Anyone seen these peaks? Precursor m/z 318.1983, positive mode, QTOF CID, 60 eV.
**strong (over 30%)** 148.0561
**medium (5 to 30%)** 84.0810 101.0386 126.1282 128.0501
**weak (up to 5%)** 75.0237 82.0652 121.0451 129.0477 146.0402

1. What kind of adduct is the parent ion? [M+H]+
2. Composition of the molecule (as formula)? C18H24FN3O
3. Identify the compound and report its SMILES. CC(C)N1CCC(NC(=O)Cc2c[nH]c3cc(F)ccc23)CC1
